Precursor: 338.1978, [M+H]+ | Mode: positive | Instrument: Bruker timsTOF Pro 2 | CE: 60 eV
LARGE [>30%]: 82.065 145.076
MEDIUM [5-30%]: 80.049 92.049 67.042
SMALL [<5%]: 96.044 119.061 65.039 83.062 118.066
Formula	C19H23N5O
Groups	amide; secondary amine; benzene ring; piperidine; imidazole
Smiles	CC(NC(=O)c1cccn1C1CCNCC1)c1nc2ccccc2[nH]1
Name	N-[(1S)-1-(1H-1,3-benzodiazol-2-yl)ethyl]-1-(piperidin-4-yl)-1H-pyrrole-2-carboxamide
